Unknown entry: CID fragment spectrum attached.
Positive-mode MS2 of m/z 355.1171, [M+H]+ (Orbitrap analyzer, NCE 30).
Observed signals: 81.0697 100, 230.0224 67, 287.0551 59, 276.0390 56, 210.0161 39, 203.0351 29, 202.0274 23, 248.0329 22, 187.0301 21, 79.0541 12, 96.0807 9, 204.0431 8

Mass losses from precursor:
C5H8 (isoprene (C5H8)) to 287.0551
Which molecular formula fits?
C16H14F4N4O
Structural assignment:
CC1=CCN(C(=O)c2nnn(-c3ccc(F)cc3)c2C(F)(F)F)CC1
